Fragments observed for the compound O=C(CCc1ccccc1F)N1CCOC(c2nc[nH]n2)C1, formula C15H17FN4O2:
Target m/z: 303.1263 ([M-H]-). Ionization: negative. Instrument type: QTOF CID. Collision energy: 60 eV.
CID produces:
- high [30-100%]: 81.033, 107.036, 108.043, 123.067, 153.077
- mid [5-30%]: 94.041, 95.047, 96.022, 96.056
CCS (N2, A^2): 179.1
